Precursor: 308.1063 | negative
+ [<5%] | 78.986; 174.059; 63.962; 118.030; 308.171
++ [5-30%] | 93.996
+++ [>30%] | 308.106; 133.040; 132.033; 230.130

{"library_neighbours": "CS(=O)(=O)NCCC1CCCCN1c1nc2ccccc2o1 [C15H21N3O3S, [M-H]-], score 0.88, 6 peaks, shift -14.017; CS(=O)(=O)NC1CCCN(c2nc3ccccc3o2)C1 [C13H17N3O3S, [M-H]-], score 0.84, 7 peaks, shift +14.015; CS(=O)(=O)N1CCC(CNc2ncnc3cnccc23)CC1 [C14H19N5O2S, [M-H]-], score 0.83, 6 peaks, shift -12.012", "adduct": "[M-H]-", "formula": "C14H19N3O3S", "fragments": "230.130 C13H16N3O-, 133.040 C7H5N2O-, 132.033 C7H4N2O-", "groups": "sulfonamide; benzene ring; piperidine", "smiles": "CS(=O)(=O)N1CCC(CNc2nc3ccccc3o2)CC1", "instrument": "Orbitrap ID-X", "collision_energy": "merged NCE 20/45/60"}
